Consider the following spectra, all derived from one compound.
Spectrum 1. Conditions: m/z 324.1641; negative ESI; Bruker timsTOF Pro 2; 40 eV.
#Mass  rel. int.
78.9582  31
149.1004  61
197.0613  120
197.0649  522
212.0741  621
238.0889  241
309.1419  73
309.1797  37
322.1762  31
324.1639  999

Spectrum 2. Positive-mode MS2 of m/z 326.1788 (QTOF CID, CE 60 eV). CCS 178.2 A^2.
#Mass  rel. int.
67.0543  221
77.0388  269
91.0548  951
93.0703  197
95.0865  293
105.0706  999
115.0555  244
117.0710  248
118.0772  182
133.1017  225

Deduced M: 325.1714 from 324.1641 as [M-H]-, 325.1715 from 326.1788 as [M+H]+.
Question: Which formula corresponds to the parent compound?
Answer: C17H27NO3S
Question: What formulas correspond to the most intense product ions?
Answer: from the [M+H]+ precursor, 133.1017 C10H13+; 117.0710 C9H9+; 115.0555 C9H7+; 95.0865 C7H11+; 77.0388 C6H5+
Question: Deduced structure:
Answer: CC(NS(=O)(=O)c1ccc(C(C)(C)C)cc1)C1CCOCC1
